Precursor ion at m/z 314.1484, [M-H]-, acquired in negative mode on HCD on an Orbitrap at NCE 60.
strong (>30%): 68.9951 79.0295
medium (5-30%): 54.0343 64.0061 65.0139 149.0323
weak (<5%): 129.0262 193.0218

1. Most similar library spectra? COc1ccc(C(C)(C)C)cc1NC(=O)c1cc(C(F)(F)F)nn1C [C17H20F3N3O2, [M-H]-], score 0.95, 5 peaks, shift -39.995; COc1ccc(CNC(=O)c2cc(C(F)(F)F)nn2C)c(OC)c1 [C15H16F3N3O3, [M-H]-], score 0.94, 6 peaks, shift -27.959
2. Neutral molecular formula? C15H20F3N3O
3. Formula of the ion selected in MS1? C15H19F3N3O-
4. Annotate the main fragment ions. 79.0295 C4H3N2-; 68.9951 CF3-; 54.0343 C3H4N-
5. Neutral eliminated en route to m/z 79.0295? C11H16F3NO
6. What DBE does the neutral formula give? 6
7. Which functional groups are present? amide, pyrazole, trifluoromethyl
8. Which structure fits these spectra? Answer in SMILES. CC(NC(=O)c1cc(C(F)(F)F)nn1C)C1CC2CCC1C2
